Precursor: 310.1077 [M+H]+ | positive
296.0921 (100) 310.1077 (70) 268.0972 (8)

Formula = C18H15NO4
Precursor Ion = C18H16NO4+
Fragments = 296.0921 C17H14NO4+; 268.0972 C16H14NO3+
Smiles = COC(=O)c1nc(C)c2cc(Oc3ccccc3)ccc2c1O
Instrument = Orbitrap ID-X
Collision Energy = NCE 20%
